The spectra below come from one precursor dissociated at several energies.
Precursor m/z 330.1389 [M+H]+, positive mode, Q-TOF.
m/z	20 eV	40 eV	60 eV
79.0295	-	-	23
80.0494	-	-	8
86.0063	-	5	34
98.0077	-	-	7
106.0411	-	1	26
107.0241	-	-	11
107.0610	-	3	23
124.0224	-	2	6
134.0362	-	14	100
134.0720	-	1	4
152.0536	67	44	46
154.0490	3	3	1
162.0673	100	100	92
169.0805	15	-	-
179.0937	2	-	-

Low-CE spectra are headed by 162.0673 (C8H8N3O+); high-CE spectra are headed by 134.0362 (C6H4N3O+).
{"fragments": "169.0805 C8H13N2S+; 162.0673 C8H8N3O+; 152.0536 C8H10NS+; 134.0362 C6H4N3O+; 107.0610 C6H7N2+; 107.0241 C5H3N2O+; 106.0411 C5H4N3+; 86.0063 C3H4NS+", "formula": "C16H19N5OS", "smiles": "C1CCC(NC(=O)Nc2cnc(C3CC3)nc2)(c2nccs2)C1"}
